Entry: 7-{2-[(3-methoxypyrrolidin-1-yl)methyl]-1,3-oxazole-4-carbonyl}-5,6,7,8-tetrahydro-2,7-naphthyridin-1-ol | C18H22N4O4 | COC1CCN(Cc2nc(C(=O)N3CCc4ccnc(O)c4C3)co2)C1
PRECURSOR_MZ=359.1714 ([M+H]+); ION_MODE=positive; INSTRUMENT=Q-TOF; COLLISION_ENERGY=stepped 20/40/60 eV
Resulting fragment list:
INTENSE (30-100%): 114.0919 [C6H12NO+]; 359.1722 [C18H23N4O4+]
MODERATE (5-30%): 82.0658 [C5H8N+]; 327.1459 [C17H19N4O3+]; 86.0609 [C4H8NO+]
FAINT (0-5%): 84.0815 [C5H10N+]
CCS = 180.5
